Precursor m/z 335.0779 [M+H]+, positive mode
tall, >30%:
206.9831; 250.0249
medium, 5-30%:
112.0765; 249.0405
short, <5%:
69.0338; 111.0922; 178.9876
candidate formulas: C14H14ClF3N2O2 (+3.1 ppm), C20H9F3N2 (-3.5 ppm), C11H11N8O3P (+4.3 ppm), C12H19ClN4OS2 (+5.2 ppm), C11H14F4O7 (+9.2 ppm); 100 CHNOPSFCl formulas within 10 ppm
formula: C14H14ClF3N2O2
fragments: 250.0249 C10H8ClF3NO+, 249.0405 C10H9ClF3N2+, 206.9831 C8H3ClF3O+, 178.9876 C7H3ClF3+, 112.0765 C6H10NO+
smiles: O=C(NCCNC(=O)C1CC1)c1cc(Cl)cc(C(F)(F)F)c1
instrument: Bruker timsTOF Pro 2
collision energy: 40 eV
ccs: 179.2
